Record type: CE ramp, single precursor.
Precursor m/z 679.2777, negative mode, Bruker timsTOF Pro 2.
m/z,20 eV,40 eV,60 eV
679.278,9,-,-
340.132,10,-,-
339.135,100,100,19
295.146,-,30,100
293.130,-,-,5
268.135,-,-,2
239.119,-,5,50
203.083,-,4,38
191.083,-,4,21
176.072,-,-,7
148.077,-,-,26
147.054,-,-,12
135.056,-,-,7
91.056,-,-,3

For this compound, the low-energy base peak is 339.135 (C19H19N2O4-) and the high-energy base peak is 295.146 (C18H19N2O2-).
What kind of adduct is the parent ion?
[2M-H]-
Label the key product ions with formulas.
339.135 C19H19N2O4-, 295.146 C18H19N2O2-, 239.119 C15H15N2O-, 203.083 C11H11N2O2-, 191.083 C10H11N2O2-, 148.077 C9H10NO-
Elemental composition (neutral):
C19H20N2O4
Enter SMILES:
CCC(=O)Nc1cccc(C(=O)NC(Cc2ccccc2)C(=O)O)c1
